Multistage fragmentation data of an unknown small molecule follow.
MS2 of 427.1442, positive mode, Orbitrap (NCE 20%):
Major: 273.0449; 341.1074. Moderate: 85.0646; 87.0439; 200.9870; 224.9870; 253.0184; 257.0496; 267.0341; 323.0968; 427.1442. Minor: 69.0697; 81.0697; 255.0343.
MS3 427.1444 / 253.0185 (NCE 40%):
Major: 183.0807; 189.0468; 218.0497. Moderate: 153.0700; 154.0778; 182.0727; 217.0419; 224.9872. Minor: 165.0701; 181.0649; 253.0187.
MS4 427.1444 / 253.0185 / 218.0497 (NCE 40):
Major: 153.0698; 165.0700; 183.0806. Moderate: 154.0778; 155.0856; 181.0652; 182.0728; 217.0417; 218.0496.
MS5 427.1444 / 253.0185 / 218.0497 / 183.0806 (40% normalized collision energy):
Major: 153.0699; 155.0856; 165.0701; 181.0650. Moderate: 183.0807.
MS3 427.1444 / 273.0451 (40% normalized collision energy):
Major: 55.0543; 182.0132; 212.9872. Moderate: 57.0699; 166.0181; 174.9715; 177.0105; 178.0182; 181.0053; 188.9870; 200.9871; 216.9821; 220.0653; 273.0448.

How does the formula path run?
C22H29Cl2O4+, minus C9H18O3 gives C13H11Cl2O+, minus Cl gives C13H11ClO+, minus Cl gives C13H11O+
C22H29Cl2O4+, minus C9H14O2 gives C13H15Cl2O2+
{"adduct": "[M+H]+", "formula": "C22H28Cl2O4", "class": "Indanones", "name": "DCPIB", "smiles": "CCCCC1(C2CCCC2)Cc2cc(OCCCC(=O)O)c(Cl)c(Cl)c2C1=O"}
